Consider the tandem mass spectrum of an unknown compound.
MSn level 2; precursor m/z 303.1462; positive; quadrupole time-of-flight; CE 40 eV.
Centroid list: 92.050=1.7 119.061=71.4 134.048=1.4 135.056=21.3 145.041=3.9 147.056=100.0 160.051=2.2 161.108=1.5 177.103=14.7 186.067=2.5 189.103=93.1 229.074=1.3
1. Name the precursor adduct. [M+H]+
2. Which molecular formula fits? C15H18N4O3
3. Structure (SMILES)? CCCn1c(=O)n(Cc2nc(COC)no2)c2ccccc21
